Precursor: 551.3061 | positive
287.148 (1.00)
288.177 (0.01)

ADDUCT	[2M+Na]+
FORMULA	C13H20N4O2
INSTRUMENT	Bruker timsTOF Pro 2
COLLISION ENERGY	20 eV
CCS	227.8
